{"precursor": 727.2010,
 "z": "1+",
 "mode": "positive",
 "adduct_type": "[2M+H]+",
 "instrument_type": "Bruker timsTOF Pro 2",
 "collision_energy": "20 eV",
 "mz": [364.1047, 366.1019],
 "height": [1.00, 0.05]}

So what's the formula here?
C18H21NO3S2
